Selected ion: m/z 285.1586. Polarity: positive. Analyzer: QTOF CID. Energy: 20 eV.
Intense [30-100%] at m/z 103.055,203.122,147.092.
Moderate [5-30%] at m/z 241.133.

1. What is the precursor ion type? [M+H-CH3OH]+
2. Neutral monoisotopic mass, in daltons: 316.1787
3. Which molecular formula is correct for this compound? C18H24N2O3
4. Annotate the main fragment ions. 241.133 C15H17N2O+, 147.092 C9H11N2+, 103.055 C8H7+
5. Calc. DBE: 8
6. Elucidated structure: COCc1ccc(CNc2ccccc2N2CCC(O)CC2)o1
